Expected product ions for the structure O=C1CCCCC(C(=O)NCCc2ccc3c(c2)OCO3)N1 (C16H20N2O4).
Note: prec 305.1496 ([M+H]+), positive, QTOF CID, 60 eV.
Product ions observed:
65.0402 2 "C5H5+"
67.0556 3 "C5H7+"
84.0818 13 "C5H10N+"
91.0554 100 "C7H7+"
94.0663 5 "C6H8N+"
95.0502 3 "C6H7O+"
119.0505 40 "C8H7O+"
149.0601 36 "C9H9O2+"
CCS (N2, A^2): 170.7
